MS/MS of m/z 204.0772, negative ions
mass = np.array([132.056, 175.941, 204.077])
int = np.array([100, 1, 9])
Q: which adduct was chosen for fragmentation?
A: [M-H]-
Q: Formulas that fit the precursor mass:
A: C5H12ClN7 (+1.0 ppm), C10H11N3O2 (-3.2 ppm), C5H11F4N3O (+3.2 ppm)
Q: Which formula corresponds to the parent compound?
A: C10H11N3O2
Q: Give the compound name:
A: 3-(5-methyl-2H-pyrazolo[3,4-b]pyridin-2-yl)propanoic acid
Q: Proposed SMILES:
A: Cc1cnc2nn(CCC(=O)O)cc2c1
Q: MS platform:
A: Orbitrap ID-X
Q: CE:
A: NCE 15%
